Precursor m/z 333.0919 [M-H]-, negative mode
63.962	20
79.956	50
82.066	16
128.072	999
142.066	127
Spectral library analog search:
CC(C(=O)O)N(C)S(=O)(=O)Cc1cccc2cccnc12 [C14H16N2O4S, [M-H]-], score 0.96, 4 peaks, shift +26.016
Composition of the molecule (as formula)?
C16H18N2O4S
What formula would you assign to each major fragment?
142.066 C10H8N-, 128.072 C6H10NO2-, 79.956 O3S-
From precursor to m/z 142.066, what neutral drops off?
C6H9NO4S
What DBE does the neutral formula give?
9
Candidate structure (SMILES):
CC1(C(=O)O)CCCN1S(=O)(=O)Cc1cccc2cccnc12
What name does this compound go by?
2-methyl-1-[(quinolin-8-yl)methanesulfonyl]pyrrolidine-2-carboxylic acid
Which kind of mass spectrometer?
Bruker timsTOF Pro 2
Which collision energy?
60 eV
CCS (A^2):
176.1
